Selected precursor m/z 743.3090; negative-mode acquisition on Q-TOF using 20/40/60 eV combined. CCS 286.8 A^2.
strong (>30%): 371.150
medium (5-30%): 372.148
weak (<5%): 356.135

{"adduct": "[2M-H]-", "neutral_mass": "372.1586", "formula": "C22H20N4O2", "fragments": "371.150 C22H19N4O2-", "rdbe": "15"}
